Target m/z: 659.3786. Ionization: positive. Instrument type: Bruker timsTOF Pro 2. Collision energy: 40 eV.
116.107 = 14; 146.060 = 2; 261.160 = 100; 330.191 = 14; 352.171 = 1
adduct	[2M+H]+
neutral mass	329.1852
formula	C17H23N5O2
fragments	330.191 C17H24N5O2+, 261.160 C15H21N2O2+, 116.107 C6H14NO+
name	2,6-dimethyl-N-({4-[(1H-1,2,4-triazol-1-yl)methyl]phenyl}methyl)morpholine-4-carboxamide
smiles	CC1CN(C(=O)NCc2ccc(Cn3cncn3)cc2)CC(C)O1
